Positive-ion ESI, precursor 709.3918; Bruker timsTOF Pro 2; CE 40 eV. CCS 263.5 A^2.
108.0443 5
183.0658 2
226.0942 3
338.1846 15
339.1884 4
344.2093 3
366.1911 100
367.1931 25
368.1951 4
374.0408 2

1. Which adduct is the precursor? [2M+Na]+
2. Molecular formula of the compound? C18H25N5O2
3. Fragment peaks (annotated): 366.1911 C18H25N5NaO2+
4. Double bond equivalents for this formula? 9
5. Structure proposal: CN(Cc1nnn(CC(O)CC2CCCC2)n1)C(=O)c1ccccc1
